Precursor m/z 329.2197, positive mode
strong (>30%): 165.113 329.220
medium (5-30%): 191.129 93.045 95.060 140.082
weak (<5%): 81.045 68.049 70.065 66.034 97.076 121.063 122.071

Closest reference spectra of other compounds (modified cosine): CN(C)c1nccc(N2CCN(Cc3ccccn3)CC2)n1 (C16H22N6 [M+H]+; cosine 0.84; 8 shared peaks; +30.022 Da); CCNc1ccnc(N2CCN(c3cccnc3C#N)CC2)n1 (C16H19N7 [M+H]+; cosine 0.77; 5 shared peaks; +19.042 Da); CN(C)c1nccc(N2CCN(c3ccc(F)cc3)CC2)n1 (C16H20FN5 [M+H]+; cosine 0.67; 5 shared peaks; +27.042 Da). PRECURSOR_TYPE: [M+H]+. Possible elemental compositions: C16H24N8 (+0.1 ppm), C12H29FN4O5 (+0.7 ppm), C13H30F2N4OS (+4.8 ppm); 7 CHNOPSFCl formulas within 5 ppm. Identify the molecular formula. C16H24N8. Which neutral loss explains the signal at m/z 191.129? C6H10N4. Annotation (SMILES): CN(C)c1ccnc(N2CCN(c3nccc(N(C)C)n3)CC2)n1. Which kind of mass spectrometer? Orbitrap ID-X, MSn scans merged into one pseudo-MS2. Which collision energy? merged NCE 20/40/45/60.
